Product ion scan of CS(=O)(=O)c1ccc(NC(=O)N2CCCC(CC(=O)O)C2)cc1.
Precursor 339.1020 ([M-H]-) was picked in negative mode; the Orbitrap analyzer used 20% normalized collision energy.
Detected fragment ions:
(61.988;99)
(142.087;1000)
(295.112;56)
(339.101;25)
